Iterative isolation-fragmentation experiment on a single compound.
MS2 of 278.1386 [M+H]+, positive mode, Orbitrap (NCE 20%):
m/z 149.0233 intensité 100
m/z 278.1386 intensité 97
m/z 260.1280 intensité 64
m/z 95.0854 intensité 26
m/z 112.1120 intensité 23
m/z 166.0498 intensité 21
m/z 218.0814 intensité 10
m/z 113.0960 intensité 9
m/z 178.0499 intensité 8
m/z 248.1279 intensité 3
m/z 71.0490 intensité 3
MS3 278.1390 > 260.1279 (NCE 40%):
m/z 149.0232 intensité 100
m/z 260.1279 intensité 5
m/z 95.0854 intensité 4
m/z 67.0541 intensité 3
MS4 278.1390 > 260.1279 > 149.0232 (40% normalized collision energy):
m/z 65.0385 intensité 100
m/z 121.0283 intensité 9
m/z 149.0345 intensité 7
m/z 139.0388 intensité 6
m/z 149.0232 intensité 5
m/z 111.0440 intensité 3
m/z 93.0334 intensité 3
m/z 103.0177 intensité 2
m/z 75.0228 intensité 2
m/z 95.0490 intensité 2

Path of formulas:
C15H20NO4+ -(H2O)-> C15H18NO3+ -(C7H13N)-> C8H5O3+
{"formula": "C15H19NO4", "smiles": "O=C(O)c1ccc(C(=O)N2CCCC2CCCO)cc1"}
